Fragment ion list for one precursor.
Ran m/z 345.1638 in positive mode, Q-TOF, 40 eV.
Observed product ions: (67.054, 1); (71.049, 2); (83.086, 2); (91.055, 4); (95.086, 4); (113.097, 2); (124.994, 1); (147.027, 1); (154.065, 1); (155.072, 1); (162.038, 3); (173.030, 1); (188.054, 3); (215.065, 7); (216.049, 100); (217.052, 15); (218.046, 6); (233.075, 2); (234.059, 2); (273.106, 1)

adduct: [M+H]+
formula: C19H24N2O2S
smiles: CCC(NC(=O)c1csc(CCc2ccccc2)n1)C1CCOC1
name: N-[1-(oxolan-3-yl)propyl]-2-(2-phenylethyl)-1,3-thiazole-4-carboxamide
